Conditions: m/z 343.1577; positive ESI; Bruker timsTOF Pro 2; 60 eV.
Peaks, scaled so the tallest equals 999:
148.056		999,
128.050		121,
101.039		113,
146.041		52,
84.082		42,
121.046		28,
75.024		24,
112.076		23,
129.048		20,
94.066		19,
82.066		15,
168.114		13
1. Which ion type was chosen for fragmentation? [M+H]+
2. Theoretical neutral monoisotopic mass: 342.1492
3. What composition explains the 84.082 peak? C5H10N+
4. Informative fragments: 84.082 = tetrahydropyridinium (piperidine type)
5. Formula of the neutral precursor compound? C18H19FN4O2
6. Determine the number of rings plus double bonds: 11
7. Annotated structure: Cc1noc(C2CCN(C(=O)Cc3c[nH]c4cc(F)ccc34)CC2)n1
